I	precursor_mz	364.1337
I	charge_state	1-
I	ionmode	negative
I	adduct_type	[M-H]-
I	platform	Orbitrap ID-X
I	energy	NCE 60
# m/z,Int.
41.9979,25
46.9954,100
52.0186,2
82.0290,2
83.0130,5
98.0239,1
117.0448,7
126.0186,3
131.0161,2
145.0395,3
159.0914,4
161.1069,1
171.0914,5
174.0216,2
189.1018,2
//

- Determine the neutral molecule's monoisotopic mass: 365.1409
- Determine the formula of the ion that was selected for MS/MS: C17H22N3O4S-
- List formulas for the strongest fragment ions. 46.9954 CH3S-, 41.9979 CNO-
- For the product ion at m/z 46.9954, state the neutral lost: C16H19N3O4
- Peaks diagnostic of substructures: 41.9979 = cyanate
- Formula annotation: C17H23N3O4S
- In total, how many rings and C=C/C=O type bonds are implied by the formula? 8
- Which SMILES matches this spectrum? CSCCC(NC(=O)N1c2ccccc2NC(=O)C1C(C)C)C(=O)O
